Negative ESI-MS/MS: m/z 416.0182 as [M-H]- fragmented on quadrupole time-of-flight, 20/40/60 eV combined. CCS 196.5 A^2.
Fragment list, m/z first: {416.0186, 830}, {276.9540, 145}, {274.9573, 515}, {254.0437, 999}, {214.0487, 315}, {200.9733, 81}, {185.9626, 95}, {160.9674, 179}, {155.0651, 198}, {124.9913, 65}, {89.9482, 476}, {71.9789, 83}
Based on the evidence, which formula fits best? C15H17Cl2N5OS2. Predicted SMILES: O=C(CSc1nnc(NC2CCCCC2)s1)Nc1ncc(Cl)cc1Cl.
